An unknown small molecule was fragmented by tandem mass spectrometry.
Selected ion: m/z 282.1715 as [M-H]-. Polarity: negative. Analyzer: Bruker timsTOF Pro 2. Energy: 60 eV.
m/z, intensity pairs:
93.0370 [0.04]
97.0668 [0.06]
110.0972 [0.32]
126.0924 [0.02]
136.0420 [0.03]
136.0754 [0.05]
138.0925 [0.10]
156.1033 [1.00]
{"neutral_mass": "283.1784", "precursor_ion": "C15H24NO4-", "fragments": "156.1033 C8H14NO2-, 138.0925 C8H12NO-, 136.0754 C8H10NO-, 110.0972 C7H12N-, 97.0668 C6H9O-", "formula": "C15H25NO4", "rdbe": "4", "groups": "carboxylic acid; amide; piperidine", "smiles": "O=C(O)CCC1CCCCN1C(=O)CC1CCCCO1", "name": "3-{1-[2-(oxan-2-yl)acetyl]piperidin-2-yl}propanoic acid"}
